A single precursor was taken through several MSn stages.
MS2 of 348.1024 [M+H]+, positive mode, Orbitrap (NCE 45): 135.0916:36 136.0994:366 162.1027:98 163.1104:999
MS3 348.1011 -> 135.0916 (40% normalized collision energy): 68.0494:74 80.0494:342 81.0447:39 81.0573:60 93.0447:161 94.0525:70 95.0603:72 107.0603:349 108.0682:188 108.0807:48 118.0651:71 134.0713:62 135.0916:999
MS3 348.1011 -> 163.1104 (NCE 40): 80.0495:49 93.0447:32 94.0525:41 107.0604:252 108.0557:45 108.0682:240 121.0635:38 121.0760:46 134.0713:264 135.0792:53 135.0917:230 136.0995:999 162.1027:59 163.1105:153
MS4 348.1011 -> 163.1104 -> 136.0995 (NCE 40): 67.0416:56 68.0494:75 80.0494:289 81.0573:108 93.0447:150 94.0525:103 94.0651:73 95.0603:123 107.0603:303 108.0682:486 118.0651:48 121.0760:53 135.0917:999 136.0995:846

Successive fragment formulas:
C16H18N3O4S+ -(C8H7NO4S)-> C8H11N2+
C16H18N3O4S+ -(C7H5O4S)-> C9H13N3+ -(CHN)-> C8H12N2+
1. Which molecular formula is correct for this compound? C16H17N3O4S
2. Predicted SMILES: O=S(=O)(Nc1ccc(N2CCCC2)nc1)c1cccc2c1OCO2
